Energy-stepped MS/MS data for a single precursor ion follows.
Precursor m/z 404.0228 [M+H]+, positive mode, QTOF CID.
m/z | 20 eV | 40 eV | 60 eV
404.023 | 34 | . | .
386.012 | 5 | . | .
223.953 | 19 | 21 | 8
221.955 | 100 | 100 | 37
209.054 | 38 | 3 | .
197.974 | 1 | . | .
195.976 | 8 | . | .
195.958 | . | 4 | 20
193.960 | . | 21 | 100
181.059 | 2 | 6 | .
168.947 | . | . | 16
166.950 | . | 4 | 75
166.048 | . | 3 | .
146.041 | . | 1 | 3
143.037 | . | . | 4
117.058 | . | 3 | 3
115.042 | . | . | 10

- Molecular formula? C15H13BrF3N3O2
- Inferred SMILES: c1cccc2c(Br)c(C(=O)NC3CCN(CC(F)(F)F)C3=O)[nH]c12
- So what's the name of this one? 3-bromo-N-[2-oxo-1-(2,2,2-trifluoroethyl)pyrrolidin-3-yl]-1H-indole-2-carboxamide
